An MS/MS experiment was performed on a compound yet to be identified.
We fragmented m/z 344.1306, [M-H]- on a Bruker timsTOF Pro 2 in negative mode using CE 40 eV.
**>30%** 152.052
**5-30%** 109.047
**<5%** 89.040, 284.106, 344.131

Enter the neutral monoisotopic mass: 345.1376
Precursor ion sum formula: C19H19FNO4-
Key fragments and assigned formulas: 152.052 C8H7FNO-; 109.047 C7H6F-
Label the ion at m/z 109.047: C7H6F-
Fragment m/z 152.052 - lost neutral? C11H12O3
Deduce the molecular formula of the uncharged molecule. C19H20FNO4
DBE: 10
Which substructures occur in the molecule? carboxylic acid; amide; methoxy; benzene ring; aryl fluoride
Predicted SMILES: COc1cccc(C(C)(CC(=O)O)NC(=O)c2cccc(F)c2C)c1
